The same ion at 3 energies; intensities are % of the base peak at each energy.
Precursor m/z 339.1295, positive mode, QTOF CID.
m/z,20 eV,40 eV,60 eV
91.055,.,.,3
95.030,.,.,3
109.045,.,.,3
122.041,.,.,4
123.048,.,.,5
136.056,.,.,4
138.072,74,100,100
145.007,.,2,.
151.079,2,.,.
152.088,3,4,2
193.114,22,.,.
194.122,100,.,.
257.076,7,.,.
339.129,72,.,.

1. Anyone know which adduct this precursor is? [M+H]+
2. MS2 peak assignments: 193.114 C11H14FN2+, 138.072 C8H9FN+
3. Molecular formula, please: C15H19FN4O2S
4. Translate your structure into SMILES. CC1CN(c2cccc(F)c2)CCN1S(=O)(=O)c1cnn(C)c1
5. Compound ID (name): 4-(3-fluorophenyl)-2-methyl-1-[(1-methyl-1H-pyrazol-4-yl)sulfonyl]piperazine
